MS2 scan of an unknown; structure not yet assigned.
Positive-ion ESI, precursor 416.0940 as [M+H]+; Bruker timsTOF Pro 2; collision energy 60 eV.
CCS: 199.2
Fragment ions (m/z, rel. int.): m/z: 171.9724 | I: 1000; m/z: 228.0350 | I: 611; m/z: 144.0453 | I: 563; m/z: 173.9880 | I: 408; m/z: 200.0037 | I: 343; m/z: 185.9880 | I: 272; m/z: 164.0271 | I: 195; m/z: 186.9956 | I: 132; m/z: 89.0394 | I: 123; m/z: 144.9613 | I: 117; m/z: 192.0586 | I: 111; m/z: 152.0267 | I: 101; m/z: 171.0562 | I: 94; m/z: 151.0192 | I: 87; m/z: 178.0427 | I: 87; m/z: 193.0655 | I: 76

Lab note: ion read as [M+H]+, so M = 416.0940 - 1.0073 = 415.0867 Da.
223 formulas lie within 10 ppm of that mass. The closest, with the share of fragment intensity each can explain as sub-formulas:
C18H18N5O3PS -0.2 ppm, 100%
C17H20ClFN3O4P +0.8 ppm, 100%
C16H22Cl2F3N3S +0.9 ppm, 100%
C14H19Cl2N9S +1.5 ppm, 100%
C21H19Cl2N3O2 +3.1 ppm, 100%
Fragment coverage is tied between C21H19Cl2N3O2 and C14H19Cl2N9S; the assignment is C21H19Cl2N3O2 (+3.1 ppm, RDBE 13).
Annotated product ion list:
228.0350 C11H12Cl2N+, loss of C10H8N2O2
200.0037 C9H8Cl2N+, loss of C12H12N2O2
192.0586 C11H11ClN+, loss of C10H9ClN2O2
185.9880 C8H6Cl2N+, loss of C13H14N2O2
173.9880 C7H6Cl2N+, loss of C14H14N2O2
171.9724 C7H4Cl2N+, loss of C14H16N2O2
164.0271 C9H7ClN+, loss of C12H13ClN2O2
144.9613 C6H3Cl2+, loss of C15H17N3O2
144.0453 C9H6NO+, loss of C12H14Cl2N2O
Verdict: c1cc(N2CCCC(NC(=O)c3cc4ccccc4c(=O)[nH]3)C2)c(Cl)cc1Cl (formula C21H19Cl2N3O2).
